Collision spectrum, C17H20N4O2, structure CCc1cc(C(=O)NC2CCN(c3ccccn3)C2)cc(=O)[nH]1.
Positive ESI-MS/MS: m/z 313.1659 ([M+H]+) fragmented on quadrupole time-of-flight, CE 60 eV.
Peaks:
mass=147.0920;height=26 mass=145.0767;height=27 mass=132.0684;height=50 mass=131.0611;height=47 mass=130.0659;height=9 mass=122.0606;height=18 mass=119.0613;height=27 mass=118.0660;height=13 mass=107.0611;height=47 mass=95.0619;height=11 mass=94.0657;height=29 mass=93.0579;height=7 mass=79.0548;height=19 mass=78.0349;height=100 mass=77.0393;height=40
